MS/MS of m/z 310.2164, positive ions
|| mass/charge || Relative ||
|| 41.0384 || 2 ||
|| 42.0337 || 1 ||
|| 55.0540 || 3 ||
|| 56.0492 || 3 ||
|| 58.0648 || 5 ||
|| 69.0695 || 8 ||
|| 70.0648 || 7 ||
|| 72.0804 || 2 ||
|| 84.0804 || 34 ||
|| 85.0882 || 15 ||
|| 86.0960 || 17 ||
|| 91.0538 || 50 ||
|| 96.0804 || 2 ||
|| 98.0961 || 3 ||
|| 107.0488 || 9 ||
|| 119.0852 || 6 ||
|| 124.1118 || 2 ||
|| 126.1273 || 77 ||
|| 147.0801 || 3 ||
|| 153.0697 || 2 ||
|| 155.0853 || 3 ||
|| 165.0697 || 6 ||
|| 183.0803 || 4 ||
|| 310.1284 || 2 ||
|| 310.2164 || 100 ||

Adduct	[M+H]+
Formula	C21H27NO
Fragments	126.1273 C8H16N+, 91.0538 C7H7+, 86.0960 C5H12N+, 85.0882 C5H11N+, 84.0804 C5H10N+
Diagnostic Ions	91.0538 = benzyl/tropylium; 84.0804 = tetrahydropyridinium (piperidine type)
Groups	tertiary amine; benzene ring; piperidine
Name	Benproperine
Smiles	CC(COc1ccccc1Cc1ccccc1)N1CCCCC1
Instrument	Orbitrap ID-X
Collision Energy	NCE 20/45/60 merged
